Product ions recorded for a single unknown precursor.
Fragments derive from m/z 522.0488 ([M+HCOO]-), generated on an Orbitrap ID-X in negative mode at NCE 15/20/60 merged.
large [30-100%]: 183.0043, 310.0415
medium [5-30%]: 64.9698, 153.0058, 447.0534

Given [M+HCOO]-, one obtains M = 522.0488 - 44.9982 = 477.0506 Da.
Exam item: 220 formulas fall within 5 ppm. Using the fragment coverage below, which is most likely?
C23H10F3N5O2S -0.3 ppm, 100%
C18H16N5O7PS -0.4 ppm, 100%
C19H16ClN5O6S -0.8 ppm, 100%
Although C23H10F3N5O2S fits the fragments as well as C19H16ClN5O6S does, the formula is C19H16ClN5O6S (-0.8 ppm, RDBE 14).
Proposed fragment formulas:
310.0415 C13H13ClN3O2S-, loss of C7H4N2O6
64.9698 HO2S-, loss of C20H16ClN5O6
Confirmed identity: VR23, C19H16ClN5O6S, O=[N+]([O-])c1ccc(S(=O)(=O)N2CCN(c3ccnc4cc(Cl)ccc34)CC2)c([N+](=O)[O-])c1
